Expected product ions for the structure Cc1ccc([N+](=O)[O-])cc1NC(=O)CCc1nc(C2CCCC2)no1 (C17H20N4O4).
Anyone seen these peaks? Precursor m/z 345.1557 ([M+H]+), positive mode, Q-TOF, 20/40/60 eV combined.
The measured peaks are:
{"mzs": [165.066,345.156,235.072,111.092,125.035,193.097,137.071,83.061,179.045,94.065,146.060,100.039,189.070,90.047,133.053,218.069],
 "intensities": [100,51,48,45,35,22,21,21,20,20,17,14,12,10,10,9]}
Collision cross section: 187.0
